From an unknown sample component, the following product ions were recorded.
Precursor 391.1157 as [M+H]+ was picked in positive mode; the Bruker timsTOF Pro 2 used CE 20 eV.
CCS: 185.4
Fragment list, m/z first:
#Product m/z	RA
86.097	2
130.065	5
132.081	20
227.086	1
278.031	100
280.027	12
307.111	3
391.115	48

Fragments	278.031 C13H12NO2S2+, 132.081 C9H10N+, 130.065 C9H8N+
Formula	C19H22N2O3S2
Rdbe	10
Groups	amide; sulfonamide; benzene ring; thiophene
Name	(3S)-N-(cyclobutylmethyl)-2-(thiophene-2-sulfonyl)-1,2,3,4-tetrahydroisoquinoline-3-carboxamide
Smiles	O=C(NCC1CCC1)C1Cc2ccccc2CN1S(=O)(=O)c1cccs1
